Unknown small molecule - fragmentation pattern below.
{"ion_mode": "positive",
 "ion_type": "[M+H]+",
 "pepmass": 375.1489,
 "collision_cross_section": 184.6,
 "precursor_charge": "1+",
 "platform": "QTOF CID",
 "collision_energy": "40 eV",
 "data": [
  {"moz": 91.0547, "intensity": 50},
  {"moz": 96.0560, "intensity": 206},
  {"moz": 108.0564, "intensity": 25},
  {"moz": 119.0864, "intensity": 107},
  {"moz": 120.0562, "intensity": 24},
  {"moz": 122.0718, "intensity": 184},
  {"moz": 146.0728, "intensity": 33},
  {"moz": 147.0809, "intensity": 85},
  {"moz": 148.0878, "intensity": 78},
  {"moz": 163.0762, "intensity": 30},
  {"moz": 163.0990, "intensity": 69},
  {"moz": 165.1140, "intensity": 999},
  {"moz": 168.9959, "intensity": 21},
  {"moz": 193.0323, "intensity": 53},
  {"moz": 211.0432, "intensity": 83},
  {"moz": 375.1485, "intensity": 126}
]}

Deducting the [M+H]+ adduct from the precursor gives 375.1489 - 1.0073 = 374.1416 Da.
Mass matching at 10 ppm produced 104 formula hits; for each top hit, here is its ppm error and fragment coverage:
C11H22N10OS2 -0.9 ppm, 100%
C18H22N4O3S +1.0 ppm, 100%
C18H20ClFN6 -1.5 ppm, 100%
C15H23FN4O4S -2.1 ppm, 100%
C13H17F3N8O2 -2.8 ppm, 100%
Fragment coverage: C18H22N4O3S equals C11H22N10OS2. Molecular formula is C18H22N4O3S (+1.0 ppm, RDBE 10).
Assign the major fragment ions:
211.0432 C10H11O3S+, loss of C8H12N4
165.1140 C8H13N4+, loss of C10H10O3S
148.0878 C8H10N3+, loss of C10H13NO3S
147.0809 C10H11O+, loss of C8H12N4O2S
122.0718 C6H8N3+, loss of C12H15NO3S
119.0864 C9H11+, loss of C9H12N4O3S
96.0560 C4H6N3+, loss of C14H17NO3S
The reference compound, c12c(cccc1S(=O)(=O)N1CCN(c3cccnn3)CC1)CC(C)(C)O2, has the formula C18H22N4O3S.
